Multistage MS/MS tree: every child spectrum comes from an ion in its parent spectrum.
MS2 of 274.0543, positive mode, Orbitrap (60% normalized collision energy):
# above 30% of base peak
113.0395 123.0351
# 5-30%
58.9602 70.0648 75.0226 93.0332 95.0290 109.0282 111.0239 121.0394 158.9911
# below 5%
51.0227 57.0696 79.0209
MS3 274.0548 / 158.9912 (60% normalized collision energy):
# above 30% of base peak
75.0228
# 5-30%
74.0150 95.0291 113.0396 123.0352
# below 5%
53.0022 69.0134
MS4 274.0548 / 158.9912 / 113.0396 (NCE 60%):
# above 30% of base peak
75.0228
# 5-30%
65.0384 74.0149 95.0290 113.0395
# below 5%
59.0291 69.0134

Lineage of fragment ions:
C11H13FNO4S+, minus C5H9NO2 gives C6H4FO2S+
1. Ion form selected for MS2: [M+H]+
2. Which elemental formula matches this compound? C11H12FNO4S
3. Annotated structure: O=C(O)C1CCCN1S(=O)(=O)c1ccccc1F
